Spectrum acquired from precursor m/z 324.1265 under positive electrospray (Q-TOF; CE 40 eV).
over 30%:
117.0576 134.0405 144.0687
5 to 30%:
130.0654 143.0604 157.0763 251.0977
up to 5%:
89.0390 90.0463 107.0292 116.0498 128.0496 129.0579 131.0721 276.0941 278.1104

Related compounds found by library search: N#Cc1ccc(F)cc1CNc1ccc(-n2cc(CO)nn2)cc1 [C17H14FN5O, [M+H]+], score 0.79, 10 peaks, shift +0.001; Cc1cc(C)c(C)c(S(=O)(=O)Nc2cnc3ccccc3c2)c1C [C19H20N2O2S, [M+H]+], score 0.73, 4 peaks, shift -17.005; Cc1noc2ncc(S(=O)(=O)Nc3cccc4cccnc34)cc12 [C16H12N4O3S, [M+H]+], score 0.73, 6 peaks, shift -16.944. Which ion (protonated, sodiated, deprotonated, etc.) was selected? [M+H]+. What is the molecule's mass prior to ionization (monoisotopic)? 323.1182. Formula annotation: C17H14FN5O. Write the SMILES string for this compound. N#Cc1ccc(F)c(CNc2ccc(-n3cc(CO)nn3)cc2)c1.
